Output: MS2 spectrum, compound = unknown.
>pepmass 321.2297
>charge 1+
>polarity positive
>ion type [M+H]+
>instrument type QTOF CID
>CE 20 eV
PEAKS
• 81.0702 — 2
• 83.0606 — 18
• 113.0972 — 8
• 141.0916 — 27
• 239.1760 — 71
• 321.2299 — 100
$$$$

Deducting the [M+H]+ adduct from the precursor gives 321.2297 - 1.0073 = 320.2224 Da.
Formula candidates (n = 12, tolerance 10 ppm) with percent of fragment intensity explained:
C14H29FN4O3 +0.2 ppm, 100%
C10H28N10S +1.6 ppm, 93%
C17H28N4O2 +3.7 ppm, 100%
C12H29ClN8 +6.4 ppm, 72%
C10H25FN10O +8.6 ppm, 100%
Result: C17H28N4O2 (+3.7 ppm, RDBE 6). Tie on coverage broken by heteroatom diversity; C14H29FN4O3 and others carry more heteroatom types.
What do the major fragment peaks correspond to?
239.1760 C13H23N2O2+, loss of C4H6N2
141.0916 C8H13O2+, loss of C9H16N4
113.0972 C7H13O+, loss of C10H16N4O
83.0606 C4H7N2+, loss of C13H22N2O2
Assign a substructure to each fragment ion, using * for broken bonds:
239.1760 *C1CN(C(=O)C2(CCOC)CCC2)CCN1C
141.0916 *C(=O)C1(CCOC)CCC1
113.0972 *C1(CCOC)CCC1
83.0606 *c1nccn1C
Output: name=4-[1-(2-methoxyethyl)cyclobutanecarbonyl]-1-methyl-2-(1-methyl-1H-imidazol-2-yl)piperazine; formula=C17H28N4O2; smiles=COCCC1(C(=O)N2CCN(C)C(c3nccn3C)C2)CCC1
